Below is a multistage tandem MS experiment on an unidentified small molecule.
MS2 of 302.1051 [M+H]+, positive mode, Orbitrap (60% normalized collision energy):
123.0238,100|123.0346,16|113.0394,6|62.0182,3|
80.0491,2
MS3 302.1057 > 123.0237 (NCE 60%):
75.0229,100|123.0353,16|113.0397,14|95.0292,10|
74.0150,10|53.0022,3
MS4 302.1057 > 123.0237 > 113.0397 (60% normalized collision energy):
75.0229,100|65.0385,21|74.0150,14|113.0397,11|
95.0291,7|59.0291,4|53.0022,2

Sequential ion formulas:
C14H13FN5O2+ -(C7H9N5O)-> C7H4FO+
{"formula": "C14H12FN5O2", "smiles": "Cc1nc2nc(NC(=O)c3ccccc3F)[nH]n2c(=O)c1C", "name": "2-fluoro-N-(7-hydroxy-5,6-dimethyl[1,2,4]triazolo[1,5-a]pyrimidin-2-yl)benzamide"}
